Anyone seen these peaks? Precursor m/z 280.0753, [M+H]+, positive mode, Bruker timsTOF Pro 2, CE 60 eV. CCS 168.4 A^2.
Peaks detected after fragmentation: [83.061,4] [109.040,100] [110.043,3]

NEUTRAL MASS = 279.0678
PRECURSOR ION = C12H14N3O3S+
FRAGMENTS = 109.040 C5H5N2O+; 83.061 C4H7N2+
FORMULA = C12H13N3O3S
RDBE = 8
GROUPS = carboxylic acid, amide, thiophene, pyrazole
SMILES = N(C(=O)c1cc(C)nn1CC)c1cc(C(=O)O)cs1
